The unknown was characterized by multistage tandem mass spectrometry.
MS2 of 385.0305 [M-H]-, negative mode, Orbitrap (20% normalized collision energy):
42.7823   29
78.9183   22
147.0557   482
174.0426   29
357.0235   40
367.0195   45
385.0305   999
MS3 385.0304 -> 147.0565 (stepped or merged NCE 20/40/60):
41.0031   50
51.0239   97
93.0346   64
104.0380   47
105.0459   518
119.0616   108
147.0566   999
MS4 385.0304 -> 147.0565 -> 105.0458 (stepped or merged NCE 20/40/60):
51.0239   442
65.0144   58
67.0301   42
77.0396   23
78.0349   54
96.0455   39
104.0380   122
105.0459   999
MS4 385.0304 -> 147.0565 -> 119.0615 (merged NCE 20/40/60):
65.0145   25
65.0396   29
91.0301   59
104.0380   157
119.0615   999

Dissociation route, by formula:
C17H14BrN4O2- -(C9H7BrN2O)-> C8H7N2O- -(C2H2O)-> C6H5N2-
C17H14BrN4O2- -(C9H7BrN2O)-> C8H7N2O- -(CO)-> C7H7N2-
State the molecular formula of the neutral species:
C17H15BrN4O2
Compound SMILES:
N(NC(=O)c1cc(-c2ccc(C)o2)[nH]n1)=C(C)c1ccc(Br)cc1
